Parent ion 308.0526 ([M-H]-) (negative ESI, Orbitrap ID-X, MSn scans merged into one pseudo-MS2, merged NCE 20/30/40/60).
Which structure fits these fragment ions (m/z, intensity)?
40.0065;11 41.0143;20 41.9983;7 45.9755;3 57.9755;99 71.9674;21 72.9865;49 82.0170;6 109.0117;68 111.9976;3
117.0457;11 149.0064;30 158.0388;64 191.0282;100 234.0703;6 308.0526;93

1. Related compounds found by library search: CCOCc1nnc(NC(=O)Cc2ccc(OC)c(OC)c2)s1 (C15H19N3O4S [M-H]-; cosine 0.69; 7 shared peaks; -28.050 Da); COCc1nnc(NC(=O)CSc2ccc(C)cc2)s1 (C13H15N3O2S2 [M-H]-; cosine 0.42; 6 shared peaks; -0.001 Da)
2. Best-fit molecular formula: C13H15N3O2S2
3. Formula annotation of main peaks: 158.0388 C5H8N3OS-; 149.0064 C8H5OS-; 111.9976 C3H2N3S-; 109.0117 C6H5S-; 71.9674 C2OS-; 57.9755 CNS-; 41.9983 CNO-
4. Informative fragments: 41.9983 = cyanate
5. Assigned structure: N(C(=O)CSc1ccccc1)c1nnc(COCC)s1
